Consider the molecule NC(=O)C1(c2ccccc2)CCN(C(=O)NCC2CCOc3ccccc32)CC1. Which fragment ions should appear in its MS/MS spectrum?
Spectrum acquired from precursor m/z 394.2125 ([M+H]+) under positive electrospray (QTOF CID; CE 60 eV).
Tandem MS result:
- DOMINANT, >30%: 91.0547 [C7H7+], 115.0545 [C9H7+], 117.0703 [C9H9+], 128.0625 [C10H8+], 129.0698 [C10H9+], 131.0862 [C10H11+], 143.0861 [C11H11+]
- INTERMEDIATE, 5-30%: 127.0547 [C10H7+]
CCS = 190.5
